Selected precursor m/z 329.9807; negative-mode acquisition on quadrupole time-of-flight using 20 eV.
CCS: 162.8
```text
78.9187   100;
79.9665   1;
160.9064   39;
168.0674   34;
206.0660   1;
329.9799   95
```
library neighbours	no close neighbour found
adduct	[M-H]-
neutral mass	330.9878
formula	C12H14BrNO3S
fragments	168.0674 C8H10NO3-, 160.9064 C4H2BrS-, 78.9187 Br-
diagnostic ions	78.9187 = bromide
smiles	CC1CCCN(C(=O)c2sccc2Br)C1C(=O)O
